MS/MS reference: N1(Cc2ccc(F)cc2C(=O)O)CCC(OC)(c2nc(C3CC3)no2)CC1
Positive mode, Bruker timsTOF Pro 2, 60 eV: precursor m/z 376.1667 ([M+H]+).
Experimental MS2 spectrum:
tall: m/z 153.035 [C8H6FO2+]
medium: m/z 164.052 [C9H7FNO+] 151.020 [C8H4FO2+] 97.046 [C6H6F+] 77.040
short: m/z 125.041 [C7H6FO+] 123.025 [C7H4FO+] 109.046 [C7H6F+] 95.030 [C6H4F+]
